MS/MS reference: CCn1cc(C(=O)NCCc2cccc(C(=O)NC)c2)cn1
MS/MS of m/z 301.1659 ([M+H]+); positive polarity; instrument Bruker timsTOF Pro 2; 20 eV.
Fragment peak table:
95.0242	3	C4H3N2O+
97.0762	22	C5H9N2+
123.0557	77	C6H7N2O+
131.0495	3	C9H7O+
162.0917	11	C10H12NO+
205.0974	4	C11H13N2O2+
270.1239	100	C15H16N3O2+
283.1554	10	C16H19N4O+
301.1658	15	C16H21N4O2+
